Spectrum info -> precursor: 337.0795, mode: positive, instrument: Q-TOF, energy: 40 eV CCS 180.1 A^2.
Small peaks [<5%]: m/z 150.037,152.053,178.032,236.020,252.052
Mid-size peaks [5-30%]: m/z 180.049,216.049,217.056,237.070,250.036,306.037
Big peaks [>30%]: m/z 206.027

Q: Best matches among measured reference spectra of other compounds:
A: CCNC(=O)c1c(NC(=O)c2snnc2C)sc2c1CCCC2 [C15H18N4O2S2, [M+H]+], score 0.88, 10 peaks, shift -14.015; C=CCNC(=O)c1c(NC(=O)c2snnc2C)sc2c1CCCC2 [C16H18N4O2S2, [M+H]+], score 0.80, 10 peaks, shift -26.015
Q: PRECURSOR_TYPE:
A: [M+H]+
Q: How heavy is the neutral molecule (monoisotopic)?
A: 336.0715
Q: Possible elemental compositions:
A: C13H15ClF6O (+2.0 ppm), C14H16N4O2S2 (+2.2 ppm), C7H16F3N6O2PS (-6.8 ppm), C14H10F6N2O (+7.4 ppm), C17H18FO2PS (-8.0 ppm); 110 CHNOPSFCl formulas within 10 ppm
Q: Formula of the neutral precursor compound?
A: C14H16N4O2S2
Q: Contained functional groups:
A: amide, thiophene
Q: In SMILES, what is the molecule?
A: CNC(=O)c1c(NC(=O)c2snnc2C)sc2c1CCCC2
